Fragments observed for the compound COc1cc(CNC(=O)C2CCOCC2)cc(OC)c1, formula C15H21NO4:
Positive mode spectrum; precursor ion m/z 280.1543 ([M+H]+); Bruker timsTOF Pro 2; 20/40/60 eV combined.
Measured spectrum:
> 30 %: 151.0756 [C9H11O2+]. 5–30 %: 91.0550 [C7H7+]	77.0393 [C6H5+]	121.0650 [C8H9O+]	78.0466 [C6H6+]. ≤ 5 %: 108.0574 [C7H8O+]	280.1542 [C15H22NO4+]	136.0522 [C8H8O2+].
